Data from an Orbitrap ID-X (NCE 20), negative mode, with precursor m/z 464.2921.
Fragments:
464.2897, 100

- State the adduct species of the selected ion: [M-H]-
- Give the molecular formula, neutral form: C28H39N3O3
- Deduce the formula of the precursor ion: C28H38N3O3-
